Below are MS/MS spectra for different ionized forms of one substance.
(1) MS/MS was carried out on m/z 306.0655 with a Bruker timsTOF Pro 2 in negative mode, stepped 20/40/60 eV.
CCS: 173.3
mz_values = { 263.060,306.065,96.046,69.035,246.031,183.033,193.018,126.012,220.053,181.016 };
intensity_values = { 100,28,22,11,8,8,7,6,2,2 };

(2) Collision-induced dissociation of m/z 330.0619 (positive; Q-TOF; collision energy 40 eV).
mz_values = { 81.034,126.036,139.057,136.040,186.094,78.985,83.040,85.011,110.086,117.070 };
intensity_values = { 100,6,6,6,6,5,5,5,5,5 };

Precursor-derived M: 307.0728 from 306.0655 as [M-H]-; 307.0727 from 330.0619 as [M+Na]+.
Q: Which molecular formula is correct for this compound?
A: C14H14ClN3O3
Q: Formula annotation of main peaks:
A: from the [M+Na]+ precursor, 186.094 C12H12NO+; 136.040 C7H6NO2+; 110.086 C6H10N2+; 81.034 C5H5O+
Q: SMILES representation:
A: NC(=O)NC(=O)CN(Cc1ccco1)c1ccc(Cl)cc1
